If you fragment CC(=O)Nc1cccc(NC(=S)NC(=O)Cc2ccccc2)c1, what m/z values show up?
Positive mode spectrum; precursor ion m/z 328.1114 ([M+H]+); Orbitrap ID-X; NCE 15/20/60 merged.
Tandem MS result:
328.1112(246) "C17H18N3O2S+"; 210.0696(865) "C9H12N3OS+"; 193.0431(578) "C9H9N2OS+"; 152.0164(29); 151.0863(234) "C8H11N2O+"; 151.0323(711) "C7H7N2S+"; 136.0754(899) "C8H10NO+"; 134.0599(23) "C8H8NO+"; 110.0600(35); 109.0759(114) "C6H9N2+"; 93.0572(132) "C6H7N+"; 91.0541(1000) "C7H7+"; 65.0385(21).
